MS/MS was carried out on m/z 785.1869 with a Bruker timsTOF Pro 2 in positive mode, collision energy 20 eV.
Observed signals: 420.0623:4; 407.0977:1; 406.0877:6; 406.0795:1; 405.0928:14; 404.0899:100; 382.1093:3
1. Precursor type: [2M+Na]+
2. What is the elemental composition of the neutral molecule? C16H19N3O6S
